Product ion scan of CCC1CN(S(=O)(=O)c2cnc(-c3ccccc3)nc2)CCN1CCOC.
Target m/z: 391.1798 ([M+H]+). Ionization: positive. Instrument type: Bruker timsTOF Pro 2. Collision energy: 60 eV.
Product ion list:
[72.081,11] "C4H10N+"
[82.065,6] "C5H8N+"
[83.061,15]
[84.068,28] "C4H8N2+"
[84.081,19] "C5H10N+"
[85.076,6] "C4H9N2+"
[96.081,10] "C6H10N+"
[98.084,45] "C5H10N2+"
[98.097,28] "C6H12N+"
[104.050,7]
[111.092,19] "C6H11N2+"
[125.108,10] "C7H13N2+"
[127.123,100] "C7H15N2+"
[128.050,11]
[128.107,8] "C7H14NO+"
[130.123,6] "C7H16NO+"
[143.119,25] "C7H15N2O+"
[155.061,24] "C10H7N2+"
[156.068,6]
CCS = 199.1
